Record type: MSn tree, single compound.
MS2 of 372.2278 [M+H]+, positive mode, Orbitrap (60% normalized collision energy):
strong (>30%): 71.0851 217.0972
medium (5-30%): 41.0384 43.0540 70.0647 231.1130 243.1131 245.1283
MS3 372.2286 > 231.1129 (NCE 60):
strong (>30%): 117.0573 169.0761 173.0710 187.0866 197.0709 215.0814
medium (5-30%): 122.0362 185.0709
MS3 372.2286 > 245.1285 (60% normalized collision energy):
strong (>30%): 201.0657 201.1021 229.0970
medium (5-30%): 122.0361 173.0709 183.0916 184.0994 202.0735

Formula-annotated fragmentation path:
C21H30N3O3+ -(C8H15NO)-> C13H15N2O2+
C21H30N3O3+ -(C7H13NO)-> C14H17N2O2+
Question: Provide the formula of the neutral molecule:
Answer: C21H29N3O3
Question: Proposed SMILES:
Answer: c1(OC)cc(-c2cc3n(n2)CCCN(C(=O)C(CC)CC)C3)ccc1OC
Question: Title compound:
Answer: 1-[2-(3,4-DIMETHOXYPHENYL)-4H,5H,6H,7H,8H-PYRAZOLO[1,5-A][1,4]DIAZEPIN-5-YL]-2-ETHYLBUTAN-1-ONE
